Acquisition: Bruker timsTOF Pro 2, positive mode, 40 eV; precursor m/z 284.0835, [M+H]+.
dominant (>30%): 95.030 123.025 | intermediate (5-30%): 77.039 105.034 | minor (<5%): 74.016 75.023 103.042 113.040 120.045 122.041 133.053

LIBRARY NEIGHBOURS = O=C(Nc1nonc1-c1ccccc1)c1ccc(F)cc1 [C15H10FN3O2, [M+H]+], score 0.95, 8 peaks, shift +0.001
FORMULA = C15H10FN3O2
PRECURSOR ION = C15H11FN3O2+
SMILES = O=C(Nc1nonc1-c1ccccc1)c1cccc(F)c1
